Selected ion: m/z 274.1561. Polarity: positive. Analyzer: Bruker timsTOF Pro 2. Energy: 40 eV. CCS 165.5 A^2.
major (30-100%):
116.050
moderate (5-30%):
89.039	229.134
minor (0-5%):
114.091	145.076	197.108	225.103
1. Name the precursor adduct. [M+H]+
2. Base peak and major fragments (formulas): 229.134 C14H17N2O+; 197.108 C13H13N2+; 116.050 C8H6N+; 89.039 C7H5+
3. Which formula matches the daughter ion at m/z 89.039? C7H5+
4. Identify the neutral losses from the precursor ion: CH3NO (formamide (or NH3 + CO)) to 229.134
5. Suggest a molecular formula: C15H19N3O2
6. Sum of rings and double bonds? 8
7. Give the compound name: 1-[(4-cyanophenyl)methyl]-2-(methoxymethyl)pyrrolidine-2-carboxamide
8. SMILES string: COCC1(C(N)=O)CCCN1Cc1ccc(C#N)cc1
